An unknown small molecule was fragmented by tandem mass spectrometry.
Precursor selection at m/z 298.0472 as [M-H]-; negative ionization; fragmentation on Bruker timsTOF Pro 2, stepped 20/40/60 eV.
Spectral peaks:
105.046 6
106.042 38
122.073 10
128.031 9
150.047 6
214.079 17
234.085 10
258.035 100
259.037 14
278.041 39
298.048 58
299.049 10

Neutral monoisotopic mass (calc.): 299.0540. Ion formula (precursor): C12H10F2N3O2S-. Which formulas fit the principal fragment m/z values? 278.041 C12H9FN3O2S-; 258.035 C12H8N3O2S-; 105.046 C6H5N2-. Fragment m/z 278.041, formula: C12H9FN3O2S-. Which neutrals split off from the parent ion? FH (hydrogen fluoride) to 278.041. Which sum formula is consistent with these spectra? C12H11F2N3O2S. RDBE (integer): 8. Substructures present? aniline nitrogen; sulfonamide; benzene ring; pyrimidine; aryl fluoride. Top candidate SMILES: O=S(=O)(Nc1nc(C)cc(C)n1)c1cccc(F)c1F.
